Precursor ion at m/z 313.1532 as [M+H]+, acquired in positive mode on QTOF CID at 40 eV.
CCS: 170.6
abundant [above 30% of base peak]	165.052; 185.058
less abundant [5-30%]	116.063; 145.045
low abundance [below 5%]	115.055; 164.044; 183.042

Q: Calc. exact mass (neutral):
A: 312.1449
Q: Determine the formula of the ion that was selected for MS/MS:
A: C16H20F3N2O+
Q: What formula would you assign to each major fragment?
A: 185.058 C10H8F3+; 183.042 C10H6F3+; 145.045 C10H6F+
Q: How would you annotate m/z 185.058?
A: C10H8F3+
Q: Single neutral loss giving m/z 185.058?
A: C6H12N2O
Q: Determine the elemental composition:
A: C16H19F3N2O
Q: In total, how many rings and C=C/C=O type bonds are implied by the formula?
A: 7
Q: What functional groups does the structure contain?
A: amide; secondary amine; benzene ring; piperazine; trifluoromethyl
Q: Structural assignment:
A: CC1CN(C(=O)C2(c3cccc(C(F)(F)F)c3)CC2)CCN1
